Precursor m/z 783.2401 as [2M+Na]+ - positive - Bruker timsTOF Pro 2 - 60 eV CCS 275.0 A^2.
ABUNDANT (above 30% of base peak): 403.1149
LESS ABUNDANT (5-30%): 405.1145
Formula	C17H21ClN4O4
Rdbe	9
